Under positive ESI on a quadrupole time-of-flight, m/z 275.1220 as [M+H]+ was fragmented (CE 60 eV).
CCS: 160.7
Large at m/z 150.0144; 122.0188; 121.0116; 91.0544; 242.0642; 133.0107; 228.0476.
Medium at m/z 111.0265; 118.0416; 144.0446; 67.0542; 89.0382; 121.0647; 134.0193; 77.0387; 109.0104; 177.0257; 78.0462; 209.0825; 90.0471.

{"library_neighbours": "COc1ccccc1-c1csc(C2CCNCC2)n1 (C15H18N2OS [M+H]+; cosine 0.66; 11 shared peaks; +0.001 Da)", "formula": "C15H18N2OS", "smiles": "COc1ccccc1-c1csc(C2(N)CCCC2)n1"}
